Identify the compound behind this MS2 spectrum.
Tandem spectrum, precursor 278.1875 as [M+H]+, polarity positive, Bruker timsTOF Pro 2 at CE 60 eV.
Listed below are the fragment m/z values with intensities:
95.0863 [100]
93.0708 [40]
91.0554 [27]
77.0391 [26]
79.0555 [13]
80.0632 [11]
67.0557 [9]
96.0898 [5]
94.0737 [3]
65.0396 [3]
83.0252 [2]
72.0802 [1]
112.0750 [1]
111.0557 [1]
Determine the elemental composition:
C15H23N3O2
Write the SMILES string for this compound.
Cc1noc(C2CN(CC3=CCCCC3)CC(C)O2)n1
